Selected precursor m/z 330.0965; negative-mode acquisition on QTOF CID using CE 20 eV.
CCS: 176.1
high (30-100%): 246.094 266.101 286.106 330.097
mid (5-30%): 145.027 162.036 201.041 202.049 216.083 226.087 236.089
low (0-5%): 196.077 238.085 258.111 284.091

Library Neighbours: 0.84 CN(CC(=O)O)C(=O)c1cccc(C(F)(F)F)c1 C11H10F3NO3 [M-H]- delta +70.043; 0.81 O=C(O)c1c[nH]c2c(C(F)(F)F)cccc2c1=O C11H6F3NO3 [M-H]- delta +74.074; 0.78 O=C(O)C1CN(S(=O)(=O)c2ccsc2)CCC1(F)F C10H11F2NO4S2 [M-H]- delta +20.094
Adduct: [M-H]-
Formula: C15H16F3NO4
Smiles: O=C(O)CN(C(=O)c1cccc(C(F)(F)F)c1)C1CCOCC1
Name: 2-[N-(oxan-4-yl)-1-[3-(trifluoromethyl)phenyl]formamido]acetic acid
